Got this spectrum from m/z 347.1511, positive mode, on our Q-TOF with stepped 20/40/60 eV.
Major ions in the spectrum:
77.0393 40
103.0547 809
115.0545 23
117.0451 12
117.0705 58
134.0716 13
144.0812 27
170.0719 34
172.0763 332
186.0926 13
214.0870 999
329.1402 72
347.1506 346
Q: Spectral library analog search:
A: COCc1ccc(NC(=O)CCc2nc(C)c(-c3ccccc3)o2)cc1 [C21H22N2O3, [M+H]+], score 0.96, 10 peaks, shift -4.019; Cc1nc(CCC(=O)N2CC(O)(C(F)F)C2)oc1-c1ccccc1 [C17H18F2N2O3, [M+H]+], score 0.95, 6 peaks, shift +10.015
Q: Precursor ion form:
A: [M+H]+
Q: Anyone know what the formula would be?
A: C20H18N4O2
Q: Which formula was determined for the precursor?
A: C20H19N4O2+
Q: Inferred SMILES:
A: Cc1nc(CCC(=O)Nc2ccc3c[nH]nc3c2)oc1-c1ccccc1
Q: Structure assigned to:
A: N-(2H-indazol-6-yl)-3-(4-methyl-5-phenyl-1,3-oxazol-2-yl)propanamide
